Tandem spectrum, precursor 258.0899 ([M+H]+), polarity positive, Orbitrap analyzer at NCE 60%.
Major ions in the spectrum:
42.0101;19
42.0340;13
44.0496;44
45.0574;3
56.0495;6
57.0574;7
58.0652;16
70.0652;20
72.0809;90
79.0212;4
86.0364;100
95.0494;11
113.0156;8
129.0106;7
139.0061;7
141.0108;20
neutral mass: 257.0819
precursor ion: C12H17ClNO3+
formula: C12H16ClNO3
smiles: CN(C)CCOC(=O)COc1ccc(Cl)cc1
name: meclofenoxate
